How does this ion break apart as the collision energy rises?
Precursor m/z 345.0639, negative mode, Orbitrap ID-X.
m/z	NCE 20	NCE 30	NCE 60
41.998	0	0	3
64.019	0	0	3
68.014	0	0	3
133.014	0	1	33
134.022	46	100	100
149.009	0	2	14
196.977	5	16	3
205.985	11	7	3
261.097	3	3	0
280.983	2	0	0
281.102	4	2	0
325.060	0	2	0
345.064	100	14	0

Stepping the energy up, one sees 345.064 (C13H12F3N4O2S-) lose its lead to 134.022 (C5H3F3N-).
1. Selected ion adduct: [M-H]-
2. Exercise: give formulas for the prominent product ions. 196.977 C5H2F3NO2S-, 134.022 C5H3F3N-
3. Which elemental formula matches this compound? C13H13F3N4O2S
4. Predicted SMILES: O=S(=O)(Nc1cnc(CC2CC2)nc1)c1c[nH]c(C(F)(F)F)c1
